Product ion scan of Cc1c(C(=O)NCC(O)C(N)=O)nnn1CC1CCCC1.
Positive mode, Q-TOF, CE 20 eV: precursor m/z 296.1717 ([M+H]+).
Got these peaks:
83.0861 34 C6H11+
124.1128 20
169.0728 38 C6H9N4O2+
192.1139 207 C10H14N3O+
210.1249 24
251.1509 999 C12H19N4O2+
278.1617 27 C13H20N5O2+
279.1458 79 C13H19N4O3+
296.1727 132 C13H22N5O3+
